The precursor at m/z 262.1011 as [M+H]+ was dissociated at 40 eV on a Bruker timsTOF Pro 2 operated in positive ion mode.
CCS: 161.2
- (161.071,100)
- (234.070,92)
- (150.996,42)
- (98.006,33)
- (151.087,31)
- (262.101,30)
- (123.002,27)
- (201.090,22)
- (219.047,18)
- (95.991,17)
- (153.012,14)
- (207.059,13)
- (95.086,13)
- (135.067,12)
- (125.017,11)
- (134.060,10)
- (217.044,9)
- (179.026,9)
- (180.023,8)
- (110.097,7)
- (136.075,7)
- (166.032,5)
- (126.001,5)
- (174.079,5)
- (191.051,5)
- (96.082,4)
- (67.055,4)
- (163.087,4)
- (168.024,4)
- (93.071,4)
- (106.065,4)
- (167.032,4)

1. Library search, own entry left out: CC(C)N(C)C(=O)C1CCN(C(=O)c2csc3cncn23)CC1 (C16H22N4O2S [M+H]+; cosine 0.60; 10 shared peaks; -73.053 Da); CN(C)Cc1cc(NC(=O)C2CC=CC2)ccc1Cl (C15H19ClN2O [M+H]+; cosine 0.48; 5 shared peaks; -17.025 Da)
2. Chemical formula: C13H15N3OS
3. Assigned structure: O=C(c1csc2cncn12)N1CCCC12CCC2
